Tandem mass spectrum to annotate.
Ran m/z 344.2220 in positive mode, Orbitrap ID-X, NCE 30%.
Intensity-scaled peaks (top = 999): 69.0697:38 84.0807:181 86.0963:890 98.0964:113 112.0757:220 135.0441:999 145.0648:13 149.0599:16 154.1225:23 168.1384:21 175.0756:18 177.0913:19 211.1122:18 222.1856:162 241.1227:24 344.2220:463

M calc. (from [M+H]+): 344.2220 - 1.0073 = 343.2147 Da
12 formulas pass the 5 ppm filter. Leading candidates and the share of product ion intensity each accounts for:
C21H29NO3 -0.1 ppm, 100%
C15H30N5O2P +2.9 ppm, 98%
C14H26FN7O2 +4.4 ppm, 98%
Best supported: C21H29NO3, mass error -0.1 ppm, RDBE 8.
Going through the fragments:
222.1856 C14H24NO+, loss of C7H6O2
135.0441 C8H7O2+, loss of C13H23NO
112.0757 C6H10NO+, loss of C15H20O2
98.0964 C6H12N+, loss of C15H18O3
86.0963 C5H12N+, loss of C16H18O3
84.0807 C5H10N+, loss of C16H20O3; tetrahydropyridinium (piperidine type)
69.0697 C5H9+, loss of C16H21NO3
Is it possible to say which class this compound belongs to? Organoheterocyclic compounds / Benzodioxoles
Genus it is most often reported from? Piper
Annotated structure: Piperoleine B (C21H29NO3), O=C(CCCCCCC=Cc1ccc2c(c1)OCO2)N1CCCCC1
